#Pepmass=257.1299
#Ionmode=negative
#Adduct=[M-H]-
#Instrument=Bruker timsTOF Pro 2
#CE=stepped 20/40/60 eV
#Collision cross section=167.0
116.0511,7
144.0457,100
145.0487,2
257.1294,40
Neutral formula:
C15H18N2O2
What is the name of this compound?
N-(2,2-dimethylpropyl)-1-oxo-1,2-dihydroisoquinoline-3-carboxamide
Elucidated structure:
c1cccc2cc(C(=O)NCC(C)(C)C)[nH]c(=O)c12
